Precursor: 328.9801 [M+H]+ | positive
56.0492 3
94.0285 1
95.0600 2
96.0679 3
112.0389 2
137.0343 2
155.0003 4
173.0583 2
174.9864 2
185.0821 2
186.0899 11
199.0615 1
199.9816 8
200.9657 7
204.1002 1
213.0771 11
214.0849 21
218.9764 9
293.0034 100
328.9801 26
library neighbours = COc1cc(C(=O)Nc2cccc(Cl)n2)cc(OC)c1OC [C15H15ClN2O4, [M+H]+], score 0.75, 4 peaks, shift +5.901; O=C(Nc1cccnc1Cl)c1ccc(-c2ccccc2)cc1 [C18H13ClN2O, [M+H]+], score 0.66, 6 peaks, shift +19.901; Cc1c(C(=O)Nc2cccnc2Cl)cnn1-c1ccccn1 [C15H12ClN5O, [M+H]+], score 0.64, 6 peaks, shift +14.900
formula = C11H10BrClN4O
fragments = 293.0034 C11H10BrN4O+, 214.0849 C11H10N4O+, 213.0771 C11H9N4O+, 199.9816 C6H7BrN3+, 186.0899 C10H10N4+
smiles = Brc1c(C(=O)Nc2cccnc2Cl)nn(C)c1C
instrument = Orbitrap ID-X
collision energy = merged NCE 20/30/60
